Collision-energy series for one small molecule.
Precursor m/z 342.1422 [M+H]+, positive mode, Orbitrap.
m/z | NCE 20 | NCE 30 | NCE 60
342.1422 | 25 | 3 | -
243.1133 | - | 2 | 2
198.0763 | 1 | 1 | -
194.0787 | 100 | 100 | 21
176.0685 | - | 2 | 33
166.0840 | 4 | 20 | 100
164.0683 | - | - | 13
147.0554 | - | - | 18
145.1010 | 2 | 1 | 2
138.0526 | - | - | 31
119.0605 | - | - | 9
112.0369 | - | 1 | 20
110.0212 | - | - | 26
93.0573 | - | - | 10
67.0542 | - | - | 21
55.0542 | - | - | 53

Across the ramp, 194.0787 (C8H11F3NO+) is the base peak at the low end and 166.0840 (C7H11F3N+) at the high end.
- Formula: C16H18F3N3O2
- Propose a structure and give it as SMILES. O=C1CN(C(=O)C2CCN(CC(F)(F)F)CC2)c2ccccc2N1
